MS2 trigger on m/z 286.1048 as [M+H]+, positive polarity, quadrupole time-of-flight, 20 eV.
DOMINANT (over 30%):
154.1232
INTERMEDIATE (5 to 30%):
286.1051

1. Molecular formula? C12H19N3OS2
2. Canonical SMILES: CSc1nnc(CN2CCOC3CCCCC32)s1
